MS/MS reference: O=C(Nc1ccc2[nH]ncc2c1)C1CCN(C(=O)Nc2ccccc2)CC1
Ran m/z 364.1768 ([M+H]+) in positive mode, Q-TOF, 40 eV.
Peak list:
M/Z        abundance
=====================
271.1200   4
228.1132   48
200.0816   3
160.0869   2
160.0511   14
134.0715   23
132.0560   49
112.0761   100
110.0605   4
94.0654    9
84.0814    47
67.0549    4
